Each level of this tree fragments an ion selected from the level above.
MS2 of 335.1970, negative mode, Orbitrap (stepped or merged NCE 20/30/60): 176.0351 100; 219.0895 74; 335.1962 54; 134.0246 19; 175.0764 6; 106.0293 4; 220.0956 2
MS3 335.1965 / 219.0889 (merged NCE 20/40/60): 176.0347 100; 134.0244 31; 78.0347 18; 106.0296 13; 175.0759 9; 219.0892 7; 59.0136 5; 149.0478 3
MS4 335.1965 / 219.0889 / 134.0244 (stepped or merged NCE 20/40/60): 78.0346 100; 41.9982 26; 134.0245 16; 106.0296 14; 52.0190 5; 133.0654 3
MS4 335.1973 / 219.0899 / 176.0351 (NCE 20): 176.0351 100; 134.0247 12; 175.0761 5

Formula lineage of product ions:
C18H27N2O4-, minus C6H14NO gives C12H13NO3-, minus C3H7 gives C9H6NO3-
- Selected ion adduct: [M-H]-
- Which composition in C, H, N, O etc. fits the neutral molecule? C18H28N2O4
- State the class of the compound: Carbonyl compounds
- 2D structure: CCCC(=O)Nc1ccc(OCC(O)CNC(C)C)c(C(C)=O)c1
- Identified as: acebutolol
